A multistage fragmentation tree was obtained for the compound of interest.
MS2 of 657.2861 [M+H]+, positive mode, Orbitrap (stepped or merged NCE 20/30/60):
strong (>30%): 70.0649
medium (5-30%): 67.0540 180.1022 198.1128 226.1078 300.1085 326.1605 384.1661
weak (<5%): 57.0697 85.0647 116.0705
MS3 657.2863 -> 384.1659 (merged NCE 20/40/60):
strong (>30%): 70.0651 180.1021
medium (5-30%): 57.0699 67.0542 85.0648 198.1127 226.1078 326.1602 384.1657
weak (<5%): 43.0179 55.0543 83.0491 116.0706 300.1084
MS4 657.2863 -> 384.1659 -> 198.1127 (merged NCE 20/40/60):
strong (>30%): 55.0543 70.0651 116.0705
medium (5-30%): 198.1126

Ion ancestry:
C30H45N2O14+ -(C12H19NO6)-> C18H26NO8+ -(C8H10O5)-> C10H16NO3+
1. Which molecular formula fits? C30H44N2O14
2. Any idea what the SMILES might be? O=C(OCOC(=O)C1CCCN1C(=O)CCCCC(=O)N1CCCC1C(=O)OCOC(=O)OC1CCOCC1)OC1CCOCC1
3. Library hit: amyloid P-IN-1
